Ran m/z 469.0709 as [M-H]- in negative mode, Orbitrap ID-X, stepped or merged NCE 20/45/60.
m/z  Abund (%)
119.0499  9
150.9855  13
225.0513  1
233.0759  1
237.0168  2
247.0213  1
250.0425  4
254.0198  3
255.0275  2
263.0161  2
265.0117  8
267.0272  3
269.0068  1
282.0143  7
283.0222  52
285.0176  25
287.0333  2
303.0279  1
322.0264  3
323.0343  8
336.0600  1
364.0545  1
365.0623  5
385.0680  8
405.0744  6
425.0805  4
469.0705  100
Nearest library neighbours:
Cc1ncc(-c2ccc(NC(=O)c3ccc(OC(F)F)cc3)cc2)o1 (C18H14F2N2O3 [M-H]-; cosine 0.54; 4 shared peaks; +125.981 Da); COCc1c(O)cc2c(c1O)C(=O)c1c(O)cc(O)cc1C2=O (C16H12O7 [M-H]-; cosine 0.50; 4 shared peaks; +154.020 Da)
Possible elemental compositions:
C25H17F3O4S (-3.8 ppm), C12H25ClFN4O8PS (-4.6 ppm), C11H21Cl2F5N4O6 (+5.0 ppm); 223 CHNOPSFCl formulas within 5 ppm
Chemical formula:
C25H17F3O4S
What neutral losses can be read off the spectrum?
CO2 (carbon dioxide) to 425.0805
State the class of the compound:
Phenylpropanoids and polyketides > Cinnamic acids and derivatives > Cinnamic acids
Which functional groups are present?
carboxylic acid; phenol; benzene ring; thiophene; aryl fluoride
Best-matching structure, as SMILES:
CC(F)(F)c1cc(F)ccc1-c1sc2cc(O)ccc2c1Oc1ccc(C=CC(=O)O)cc1
